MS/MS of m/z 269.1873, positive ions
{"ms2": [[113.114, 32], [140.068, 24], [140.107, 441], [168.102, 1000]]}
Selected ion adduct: [M+H]+
Neutral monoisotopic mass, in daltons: 268.1787
Identify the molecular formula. C14H24N2O3
Which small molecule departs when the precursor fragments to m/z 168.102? C5H11NO
Substructures: amide; lactam
Elucidated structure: O=C(CN1CCCCCCC1=O)NCC1CCCO1
Instrument: Bruker timsTOF Pro 2
Energy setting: 20 eV
